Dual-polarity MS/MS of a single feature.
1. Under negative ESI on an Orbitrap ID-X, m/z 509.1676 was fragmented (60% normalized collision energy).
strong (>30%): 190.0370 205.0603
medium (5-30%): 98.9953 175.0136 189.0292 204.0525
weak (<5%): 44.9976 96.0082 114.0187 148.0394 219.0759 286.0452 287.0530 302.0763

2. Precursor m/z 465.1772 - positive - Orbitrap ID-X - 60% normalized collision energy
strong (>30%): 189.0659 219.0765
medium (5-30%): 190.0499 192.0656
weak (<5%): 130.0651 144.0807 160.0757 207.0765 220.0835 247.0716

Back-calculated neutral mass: 464.1694 from 509.1676 as [M+HCOO]-, 464.1699 from 465.1772 as [M+H]+.
1. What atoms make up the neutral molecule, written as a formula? C24H24N4O6
2. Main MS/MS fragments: from the [M+H]+ precursor, 219.0765 C11H11N2O3+; 207.0765 C10H11N2O3+; 190.0499 C10H8NO3+; 189.0659 C10H9N2O2+; 130.0651 C9H8N+
3. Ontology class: Organic acids and derivatives > Carboxylic acids and derivatives
4. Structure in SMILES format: COC(=O)C(Cc1c[nH]c2ccccc12)NC(=O)Cn1cnc2cc(OC)c(OC)cc2c1=O
